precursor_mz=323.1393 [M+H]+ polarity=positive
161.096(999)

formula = C19H18N2O3
fragments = 161.096 C11H13O+
groups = amide; imide; benzene ring
smiles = CC(C)(C)c1ccc(C(=O)NN2C(=O)c3ccccc3C2=O)cc1
instrument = Orbitrap ID-X
collision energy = 20% (normalized)
